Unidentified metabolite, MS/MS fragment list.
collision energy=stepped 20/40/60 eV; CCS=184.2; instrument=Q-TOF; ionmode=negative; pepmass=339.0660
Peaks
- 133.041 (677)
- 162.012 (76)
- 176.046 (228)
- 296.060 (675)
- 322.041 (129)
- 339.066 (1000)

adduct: [M-H]-
neutral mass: 340.0727
neutral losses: H3N (ammonia) to 322.041; CHNO (isocyanic acid) to 296.060
formula: C17H13ClN4O2
groups: amide, urea, benzene ring, pyridine, aryl chloride
smiles: NC(=O)Nc1cccc(NC(=O)c2cc(Cl)cc3cccnc23)c1
